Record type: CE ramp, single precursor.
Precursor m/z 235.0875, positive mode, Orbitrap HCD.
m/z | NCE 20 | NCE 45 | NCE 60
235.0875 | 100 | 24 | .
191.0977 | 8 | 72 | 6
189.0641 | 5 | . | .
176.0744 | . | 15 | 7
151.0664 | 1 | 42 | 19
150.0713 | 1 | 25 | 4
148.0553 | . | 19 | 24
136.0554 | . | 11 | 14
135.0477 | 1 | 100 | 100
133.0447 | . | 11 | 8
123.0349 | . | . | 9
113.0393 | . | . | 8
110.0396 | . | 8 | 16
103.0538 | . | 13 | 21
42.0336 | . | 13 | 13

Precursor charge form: [M+H]+
Write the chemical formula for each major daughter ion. 191.0977 C11H12FN2+; 176.0744 C10H9FN2+
Top-ranked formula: C12H11FN2O2
What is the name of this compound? 1-(4-fluorophenyl)-3,5-dimethyl-1H-pyrazole-4-carboxylic acid
Which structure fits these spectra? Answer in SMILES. Cc1nn(-c2ccc(F)cc2)c(C)c1C(=O)O
